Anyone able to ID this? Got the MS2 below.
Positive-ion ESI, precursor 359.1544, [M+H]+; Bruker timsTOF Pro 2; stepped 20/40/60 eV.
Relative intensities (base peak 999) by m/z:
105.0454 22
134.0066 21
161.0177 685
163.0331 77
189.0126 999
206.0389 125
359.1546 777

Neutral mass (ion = [M+H]+): 359.1544 - 1.0073 = 358.1471 Da.
Elemental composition C18H22N4O2S (+2.2 ppm, RDBE 10), picked from 77 formulas within 10 ppm.
Sub-formulas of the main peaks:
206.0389 C9H8N3OS+, loss of C9H15NO
189.0126 C9H5N2OS+, loss of C9H18N2O
163.0331 C8H7N2S+, loss of C10H16N2O2
161.0177 C8H5N2S+, loss of C10H18N2O2
Annotation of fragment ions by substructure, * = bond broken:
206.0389 *NC(=O)c1cnc(-c2ccccn2)s1
189.0126 *C(=O)c1cnc(-c2ccccn2)s1
163.0331 *c1cnc(-c2ccccn2)s1
161.0177 *c1cnc(-c2ccccn2)s1
These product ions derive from CC(C)(C)C1NC(=O)CCC1NC(=O)c1cnc(-c2ccccn2)s1, molecular formula C18H22N4O2S.
